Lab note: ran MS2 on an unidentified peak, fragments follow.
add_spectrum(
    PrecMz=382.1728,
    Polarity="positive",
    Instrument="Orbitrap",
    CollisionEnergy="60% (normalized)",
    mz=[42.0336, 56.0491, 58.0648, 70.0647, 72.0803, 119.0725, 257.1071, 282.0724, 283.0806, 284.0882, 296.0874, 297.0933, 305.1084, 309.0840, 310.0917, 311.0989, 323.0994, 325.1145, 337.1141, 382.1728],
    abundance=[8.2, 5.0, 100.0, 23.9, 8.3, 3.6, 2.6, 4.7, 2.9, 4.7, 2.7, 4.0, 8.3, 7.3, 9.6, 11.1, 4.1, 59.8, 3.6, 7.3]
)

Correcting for [M+H]+, the parent compound comes out at 382.1728 - 1.0073 = 381.1655 Da.
Formula: C22H21F2N3O, +0.7 ppm, RDBE 13 (one of 42 candidates at 5 ppm).
Explained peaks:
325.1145 C19H15F2N2O+, loss of C3H7N
311.0989 C18H13F2N2O+, loss of C4H9N
310.0917 C18H12F2N2O+, loss of C4H10N
305.1084 C19H14FN2O+, loss of C3H8FN
72.0803 C4H10N+, loss of C18H12F2N2O
70.0647 C4H8N+, loss of C18H14F2N2O
58.0648 C3H8N+, loss of C19H14F2N2O
Is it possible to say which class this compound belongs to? Organoheterocyclic compounds > Diazinanes > Piperazines
Correct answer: CN1CCN(c2ccc(-c3ccncc3-c3cc(F)c(O)c(F)c3)cc2)CC1 with formula C22H21F2N3O
